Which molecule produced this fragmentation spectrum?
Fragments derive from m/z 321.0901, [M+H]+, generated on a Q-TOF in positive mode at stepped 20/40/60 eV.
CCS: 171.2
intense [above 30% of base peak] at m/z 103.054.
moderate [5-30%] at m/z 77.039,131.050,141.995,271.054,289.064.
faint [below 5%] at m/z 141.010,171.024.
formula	C15H16N2O4S
smiles	n1c(C(=O)O)csc1CNC(=O)C(C)(OC)c1ccccc1
